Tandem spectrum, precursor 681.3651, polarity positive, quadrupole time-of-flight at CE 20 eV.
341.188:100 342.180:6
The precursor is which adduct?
[2M+H]+
Which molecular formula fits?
C20H24N2O3
Exercise: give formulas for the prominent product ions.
341.188 C20H25N2O3+
